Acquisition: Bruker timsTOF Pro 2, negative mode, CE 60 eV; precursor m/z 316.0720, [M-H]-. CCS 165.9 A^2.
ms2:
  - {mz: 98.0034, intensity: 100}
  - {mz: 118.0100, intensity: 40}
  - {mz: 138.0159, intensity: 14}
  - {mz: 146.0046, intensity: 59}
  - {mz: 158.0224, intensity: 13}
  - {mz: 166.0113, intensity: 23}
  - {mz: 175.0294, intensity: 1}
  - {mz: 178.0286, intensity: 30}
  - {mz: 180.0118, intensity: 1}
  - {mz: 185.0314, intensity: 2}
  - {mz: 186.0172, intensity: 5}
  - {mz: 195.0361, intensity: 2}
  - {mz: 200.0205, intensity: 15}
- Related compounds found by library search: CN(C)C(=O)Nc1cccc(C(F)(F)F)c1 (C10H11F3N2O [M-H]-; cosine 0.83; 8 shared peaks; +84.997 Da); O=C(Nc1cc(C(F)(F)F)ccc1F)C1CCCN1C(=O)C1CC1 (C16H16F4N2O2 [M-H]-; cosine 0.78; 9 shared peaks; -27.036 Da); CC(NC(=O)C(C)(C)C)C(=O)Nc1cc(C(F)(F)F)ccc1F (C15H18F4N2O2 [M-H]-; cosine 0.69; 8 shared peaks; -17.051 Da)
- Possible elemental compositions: C9H17ClFN3O6 (+0.9 ppm), C13H11F4N3O2 (+1.7 ppm), C11H22ClFNO2PS (+3.6 ppm); 60 CHNOPSFCl formulas within 10 ppm
- what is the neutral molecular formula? C13H11F4N3O2
- Identified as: N-(2-cyanoethyl)-N'-[2-fluoro-5-(trifluoromethyl)phenyl]-N-methylethanediamide
- Structure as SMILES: CN(CCC#N)C(=O)C(=O)Nc1cc(C(F)(F)F)ccc1F
